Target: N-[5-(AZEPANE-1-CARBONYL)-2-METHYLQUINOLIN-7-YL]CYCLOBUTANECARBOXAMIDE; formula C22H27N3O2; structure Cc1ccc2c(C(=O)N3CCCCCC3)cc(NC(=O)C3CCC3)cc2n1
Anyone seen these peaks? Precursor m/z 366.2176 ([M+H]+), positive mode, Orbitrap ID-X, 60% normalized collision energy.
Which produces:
intermediate, 5–30 %	109.076 269.129 [C16H17N2O2+] 284.176 [C17H22N3O+] 338.186 [C20H24N3O2+] 366.217 [C22H28N3O2+]
dominant, > 30 %	187.086 [C11H11N2O+] 188.071 241.097 [C14H13N2O2+]
